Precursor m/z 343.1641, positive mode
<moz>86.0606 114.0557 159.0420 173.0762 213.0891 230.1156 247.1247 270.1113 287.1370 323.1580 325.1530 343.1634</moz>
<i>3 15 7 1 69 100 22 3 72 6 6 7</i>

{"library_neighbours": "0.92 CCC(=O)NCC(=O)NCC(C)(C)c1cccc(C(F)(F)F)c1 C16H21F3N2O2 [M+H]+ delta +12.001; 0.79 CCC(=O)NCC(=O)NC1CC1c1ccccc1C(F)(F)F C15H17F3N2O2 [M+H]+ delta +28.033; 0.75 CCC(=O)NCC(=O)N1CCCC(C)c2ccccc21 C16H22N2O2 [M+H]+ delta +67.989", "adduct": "[M+H]+", "candidate_formulas": "C17H21F3N2O2 (+3.8 ppm), C11H23FN4O7 (+5.1 ppm), C17H27FN2S2 (-9.2 ppm); 54 CHNOPSFCl formulas within 10 ppm", "formula": "C17H21F3N2O2", "smiles": "CCC(=O)NCC(=O)NCC1(c2cccc(C(F)(F)F)c2)CCC1", "instrument": "Bruker timsTOF Pro 2", "collision_energy": "20 eV", "ccs": "172.6"}
